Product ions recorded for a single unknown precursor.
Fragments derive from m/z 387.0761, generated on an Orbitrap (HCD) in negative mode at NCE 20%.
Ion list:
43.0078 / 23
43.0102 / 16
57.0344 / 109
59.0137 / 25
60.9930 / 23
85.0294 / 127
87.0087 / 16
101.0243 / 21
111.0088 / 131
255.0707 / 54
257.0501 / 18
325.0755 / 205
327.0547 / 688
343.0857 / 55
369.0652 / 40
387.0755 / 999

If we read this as [M-H]-, the neutral should be 387.0761 + 1.0073 = 388.0834 Da.
Considering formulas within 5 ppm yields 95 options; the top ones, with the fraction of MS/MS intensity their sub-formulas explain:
C14H14F2N4O7 +0.8 ppm, 97%
C13H21FO10S -1.5 ppm, 97%
C18H22Cl2O5 -2.7 ppm, 97%
Parsimony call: C18H22Cl2O5 (-2.7 ppm, RDBE 7) beats C14H14F2N4O7, which covers the fragments equally but needs more heteroatom kinds.
Assigned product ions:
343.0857 C17H21Cl2O3-, loss of carbon dioxide (CO2)
327.0547 C16H17Cl2O3-, loss of acetic acid (C2H4O2)
325.0755 C17H19Cl2O2-, loss of CH2O3
255.0707 C14H17Cl2-, loss of C4H4O5
111.0088 C5H3O3-, loss of C13H18Cl2O2
85.0294 C4H5O2-, loss of C14H16Cl2O3
57.0344 C3H5O-, loss of C15H16Cl2O4
In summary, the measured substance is C1(O)(CC(=O)O)CC(CCCCCCc2ccc(Cl)cc2Cl)OC1=O, of composition C18H22Cl2O5.
